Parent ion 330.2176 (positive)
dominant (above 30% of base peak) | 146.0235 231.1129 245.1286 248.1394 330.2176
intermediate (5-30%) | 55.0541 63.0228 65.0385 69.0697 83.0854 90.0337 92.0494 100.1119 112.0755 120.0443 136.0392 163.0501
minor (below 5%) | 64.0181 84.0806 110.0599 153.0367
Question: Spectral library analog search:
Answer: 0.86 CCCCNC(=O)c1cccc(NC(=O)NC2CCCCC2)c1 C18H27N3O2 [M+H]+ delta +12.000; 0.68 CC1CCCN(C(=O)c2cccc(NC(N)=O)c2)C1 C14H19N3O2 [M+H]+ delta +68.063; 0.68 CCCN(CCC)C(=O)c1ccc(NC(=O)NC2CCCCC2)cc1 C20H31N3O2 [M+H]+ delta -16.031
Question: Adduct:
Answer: [M+H]+
Question: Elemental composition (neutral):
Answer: C19H27N3O2
Question: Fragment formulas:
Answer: 248.1394 C13H18N3O2+, 245.1286 C14H17N2O2+, 231.1129 C13H15N2O2+, 146.0235 C8H4NO2+, 100.1119 C6H14N+
Question: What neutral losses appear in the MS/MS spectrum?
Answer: C5H11N (piperidine) to 245.1286
Question: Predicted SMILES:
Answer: O=C(Nc1cccc(C(=O)N2CCCCC2)c1)NC1CCCCC1
Question: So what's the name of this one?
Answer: N-cyclohexyl-N'-[3-(1-piperidinylcarbonyl)phenyl]urea
Question: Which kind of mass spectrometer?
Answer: Orbitrap ID-X, MSn scans merged into one pseudo-MS2
Question: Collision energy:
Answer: stepped or merged NCE 20/30/40/60
